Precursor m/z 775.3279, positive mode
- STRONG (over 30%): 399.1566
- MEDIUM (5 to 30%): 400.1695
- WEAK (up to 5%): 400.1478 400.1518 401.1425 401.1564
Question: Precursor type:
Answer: [2M+Na]+
Question: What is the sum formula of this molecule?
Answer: C17H24N6O2S
Question: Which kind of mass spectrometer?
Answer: Bruker timsTOF Pro 2
Question: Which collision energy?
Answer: 20 eV
Question: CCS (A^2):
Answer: 274.8
